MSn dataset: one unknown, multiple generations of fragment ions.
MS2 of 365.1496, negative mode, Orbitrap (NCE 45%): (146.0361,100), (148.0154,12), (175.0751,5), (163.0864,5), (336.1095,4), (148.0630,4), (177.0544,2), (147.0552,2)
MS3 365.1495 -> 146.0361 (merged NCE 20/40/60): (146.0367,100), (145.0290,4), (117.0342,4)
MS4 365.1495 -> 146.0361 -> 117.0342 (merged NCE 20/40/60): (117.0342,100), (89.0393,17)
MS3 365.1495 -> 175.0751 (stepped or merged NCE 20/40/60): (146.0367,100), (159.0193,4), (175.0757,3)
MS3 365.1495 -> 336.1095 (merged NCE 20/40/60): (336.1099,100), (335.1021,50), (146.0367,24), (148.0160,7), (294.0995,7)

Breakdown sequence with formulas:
C21H21N2O4- -(C10H10N2O2)-> C11H11O2-
C21H21N2O4- -(C2H5)-> C19H16N2O4-
Question: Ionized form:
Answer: [M-H]-
Question: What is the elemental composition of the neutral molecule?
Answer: C21H22N2O4
Question: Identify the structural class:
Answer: Benzenoids > Benzene and substituted derivatives > Anilides
Question: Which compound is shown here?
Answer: 5-ETHOXY-2-METHYL-N-[4-(N-METHYLACETAMIDO)PHENYL]-1-BENZOFURAN-3-CARBOXAMIDE
Question: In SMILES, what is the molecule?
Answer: O(CC)c1ccc2oc(C)c(C(=O)Nc3ccc(N(C)C(C)=O)cc3)c2c1
